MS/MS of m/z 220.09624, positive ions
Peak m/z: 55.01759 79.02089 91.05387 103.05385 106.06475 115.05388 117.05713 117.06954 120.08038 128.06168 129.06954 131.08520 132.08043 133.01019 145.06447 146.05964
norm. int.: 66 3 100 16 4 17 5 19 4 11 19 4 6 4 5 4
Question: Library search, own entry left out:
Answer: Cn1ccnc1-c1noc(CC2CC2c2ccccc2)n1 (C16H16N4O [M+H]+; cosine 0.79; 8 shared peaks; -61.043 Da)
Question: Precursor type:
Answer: [M+H]+
Question: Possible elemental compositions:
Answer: C7H14ClN5O (+1.3 ppm), C10H15F2NS (-1.7 ppm), C12H13NO3 (-2.6 ppm), C7H13F4NO2 (+3.3 ppm); 5 CHNOPSFCl formulas within 5 ppm
Question: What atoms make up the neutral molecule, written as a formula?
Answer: C12H13NO3
Question: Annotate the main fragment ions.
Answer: 132.08043 C9H10N+; 129.06954 C10H9+; 128.06168 C10H8+; 117.06954 C9H9+; 115.05388 C9H7+; 103.05385 C8H7+; 91.05387 C7H7+; 55.01759 C3H3O+
Question: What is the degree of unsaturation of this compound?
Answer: 7
Question: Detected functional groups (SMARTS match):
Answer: carboxylic acid, lactam, benzene ring
Question: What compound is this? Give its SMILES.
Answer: O=C1CCC(C(=O)O)(c2ccccc2)CN1
Question: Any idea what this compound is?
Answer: 6-oxo-3-phenylpiperidine-3-carboxylic acid
Question: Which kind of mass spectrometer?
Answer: Orbitrap ID-X
Question: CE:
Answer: NCE 60
